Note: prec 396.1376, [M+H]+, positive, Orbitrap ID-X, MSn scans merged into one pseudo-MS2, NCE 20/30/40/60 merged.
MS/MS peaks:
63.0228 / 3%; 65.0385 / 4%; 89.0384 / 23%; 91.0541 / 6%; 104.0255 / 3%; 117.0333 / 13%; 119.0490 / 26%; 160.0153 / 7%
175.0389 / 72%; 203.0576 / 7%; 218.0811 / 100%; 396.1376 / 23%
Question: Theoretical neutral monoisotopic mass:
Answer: 395.1304
Question: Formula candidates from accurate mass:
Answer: C21H21N3O3S (-0.1 ppm), C9H21F4N9S2 (+1.5 ppm), C14H15F6N7 (+2.6 ppm), C16H21F4N3O2S (+3.2 ppm), C17H20F2N5O2P (-4.9 ppm); 69 CHNOPSFCl formulas within 5 ppm
Question: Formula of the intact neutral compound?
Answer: C21H21N3O3S
Question: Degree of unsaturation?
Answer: 13
Question: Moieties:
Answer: amide, methoxy, benzene ring, furan, thiophene, pyrazole
Question: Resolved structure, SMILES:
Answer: COc1cccc2cc(C(=O)NCCn3nc(C)c(-c4ccsc4)c3C)oc12
